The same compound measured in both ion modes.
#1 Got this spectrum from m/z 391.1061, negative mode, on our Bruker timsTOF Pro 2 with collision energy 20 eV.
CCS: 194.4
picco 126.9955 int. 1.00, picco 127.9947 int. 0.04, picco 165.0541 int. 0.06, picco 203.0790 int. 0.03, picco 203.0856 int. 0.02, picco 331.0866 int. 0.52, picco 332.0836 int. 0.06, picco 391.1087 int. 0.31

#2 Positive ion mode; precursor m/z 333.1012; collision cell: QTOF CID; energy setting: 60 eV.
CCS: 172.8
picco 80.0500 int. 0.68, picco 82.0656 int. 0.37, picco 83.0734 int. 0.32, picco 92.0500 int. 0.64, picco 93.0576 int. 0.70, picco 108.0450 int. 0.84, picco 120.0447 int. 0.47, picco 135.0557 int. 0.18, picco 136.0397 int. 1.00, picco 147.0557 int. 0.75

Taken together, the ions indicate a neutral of 332.0922 from 391.1061 as [M+CH3COO]-; 332.0939 from 333.1012 as [M+H]+.
Empirical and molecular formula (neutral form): C17H17ClN2O3
Which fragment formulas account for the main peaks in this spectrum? from the [M+CH3COO]- precursor, 331.0866 C17H16ClN2O3-; 126.9955 C6H4ClO-
Proposed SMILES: O=C(O)c1cccnc1CN1CCC(Oc2ccccc2Cl)C1
